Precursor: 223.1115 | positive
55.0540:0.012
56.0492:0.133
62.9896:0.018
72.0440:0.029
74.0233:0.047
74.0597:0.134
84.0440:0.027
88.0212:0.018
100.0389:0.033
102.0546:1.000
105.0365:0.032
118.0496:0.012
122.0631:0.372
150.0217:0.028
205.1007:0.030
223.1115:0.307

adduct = [M+H]+
neutral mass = 222.1038
formula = C8H18N2O3S
rdbe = 1
class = Carboxylic acids and derivatives / Amino acids, peptides, and analogues
smiles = CCCCS(=N)(=O)CCC(N)C(=O)O
instrument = Orbitrap ID-X
collision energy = NCE 15%
